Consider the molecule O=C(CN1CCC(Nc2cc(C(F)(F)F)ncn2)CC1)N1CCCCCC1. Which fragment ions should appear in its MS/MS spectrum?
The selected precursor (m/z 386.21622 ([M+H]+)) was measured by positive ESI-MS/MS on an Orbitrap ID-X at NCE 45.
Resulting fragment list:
[44.04931,19]
[96.08043,11]
[98.09611,2]
[216.07431,100]
[259.11649,36]
[386.21643,2]
